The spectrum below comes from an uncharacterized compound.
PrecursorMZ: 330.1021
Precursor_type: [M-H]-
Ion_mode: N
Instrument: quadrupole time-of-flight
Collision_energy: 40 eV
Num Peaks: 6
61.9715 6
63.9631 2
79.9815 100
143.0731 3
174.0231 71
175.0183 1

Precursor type [M-H]-; M(neutral) = 330.1021 + 1.0073 = 331.1094 Da.
Against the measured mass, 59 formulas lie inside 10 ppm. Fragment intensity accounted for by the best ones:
C14H21NO6S +1.3 ppm, 99%
C15H17N5O2S -2.8 ppm, 100%
C9H22ClN5O4S +3.8 ppm, 100%
The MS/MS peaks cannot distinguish C14H21NO6S from C15H17N5O2S. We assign C14H21NO6S (+1.3 ppm error, RDBE 5).
Identify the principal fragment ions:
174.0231 C6H8NO3S-, loss of C8H12O3
143.0731 C7H11O3-, loss of C7H9NO3S
79.9815 H2NO2S-, loss of C14H18O4
61.9715 NOS-, loss of C14H20O5
Putative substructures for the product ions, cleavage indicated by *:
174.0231 *NS(=O)(=O)c1cc(C)oc1C
143.0731 *C(C(=O)O)C1CCOCC1
79.9815 *NS(*)(=O)=O
It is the C14H21NO6S compound drawn as Cc1cc(S(=O)(=O)NCC(C(=O)O)C2CCOCC2)c(C)o1.
